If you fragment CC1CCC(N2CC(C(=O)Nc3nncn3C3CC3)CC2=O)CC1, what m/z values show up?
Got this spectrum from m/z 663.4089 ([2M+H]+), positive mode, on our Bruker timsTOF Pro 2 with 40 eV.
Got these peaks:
332.208 100; 236.115 4; 208.085 2; 207.089 36; 179.094 14; 126.129 14
Collision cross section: 270.2
